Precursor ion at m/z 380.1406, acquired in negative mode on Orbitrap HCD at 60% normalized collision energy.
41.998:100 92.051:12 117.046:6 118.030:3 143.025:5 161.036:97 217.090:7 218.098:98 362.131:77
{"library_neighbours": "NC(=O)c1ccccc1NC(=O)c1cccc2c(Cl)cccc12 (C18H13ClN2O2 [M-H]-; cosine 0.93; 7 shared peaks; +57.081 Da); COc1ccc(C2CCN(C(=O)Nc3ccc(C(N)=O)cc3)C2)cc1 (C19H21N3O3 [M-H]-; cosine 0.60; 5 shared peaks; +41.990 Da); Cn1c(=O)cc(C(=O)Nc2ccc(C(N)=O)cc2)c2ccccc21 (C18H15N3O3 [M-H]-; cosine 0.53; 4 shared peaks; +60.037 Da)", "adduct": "[M-H]-", "candidate_formulas": "C24H19N3O2 (+0.4 ppm), C16H29ClNO5P (+1.8 ppm), C10H22F3N5O7 (+2.0 ppm), C19H22F3N3S (-2.0 ppm), C19H19F4N3O (+3.8 ppm); 50 CHNOPSFCl formulas within 5 ppm", "formula": "C24H19N3O2", "precursor_ion": "C24H18N3O2-", "fragments": "362.131 C24H16N3O-; 218.098 C16H12N-; 217.090 C16H11N-; 161.036 C8H5N2O2-; 143.025 C8H3N2O-; 117.046 C7H5N2-; 92.051 C6H6N-; 41.998 CNO-", "diagnostic_ions": "41.998 = cyanate", "name": "N-(2-carbamoylphenyl)-2-(4-methylphenyl)quinoline-4-carboxamide", "smiles": "Cc1ccc(-c2cc(C(=O)Nc3ccccc3C(N)=O)c3ccccc3n2)cc1"}
